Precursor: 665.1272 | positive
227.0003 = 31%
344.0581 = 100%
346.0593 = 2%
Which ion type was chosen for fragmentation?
[2M+Na]+
Mass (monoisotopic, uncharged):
321.0684
Top-ranked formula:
C16H11N5OS
Structure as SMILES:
Cc1ccc(-c2nnc(Sc3ccc4nccnc4n3)o2)cc1
Which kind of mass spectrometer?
Bruker timsTOF Pro 2
Which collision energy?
40 eV
Collision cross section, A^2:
241.6
